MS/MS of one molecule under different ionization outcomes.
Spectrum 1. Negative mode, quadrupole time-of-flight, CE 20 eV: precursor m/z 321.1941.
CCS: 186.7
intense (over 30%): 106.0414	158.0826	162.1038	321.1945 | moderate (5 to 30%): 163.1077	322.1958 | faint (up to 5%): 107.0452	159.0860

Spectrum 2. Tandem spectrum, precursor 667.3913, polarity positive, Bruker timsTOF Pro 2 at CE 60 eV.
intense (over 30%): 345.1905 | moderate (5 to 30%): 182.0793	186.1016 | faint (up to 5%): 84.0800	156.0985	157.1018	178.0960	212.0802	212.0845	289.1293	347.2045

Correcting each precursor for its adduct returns 322.2014 from 321.1941 as [M-H]-, 322.2010 from 667.3913 as [2M+Na]+.
Identify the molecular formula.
C16H26N4O3
Fragment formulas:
from the [2M+Na]+ precursor, 345.1905 C16H26N4NaO3+, 182.0793 C7H13NNaO3+
Structure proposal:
COCCC(C)(O)CNC(=O)Nc1cc(C#N)cn1C(C)(C)C
Which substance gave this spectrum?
1-(1-tert-butyl-4-cyano-1H-pyrrol-2-yl)-3-(2-hydroxy-4-methoxy-2-methylbutyl)urea
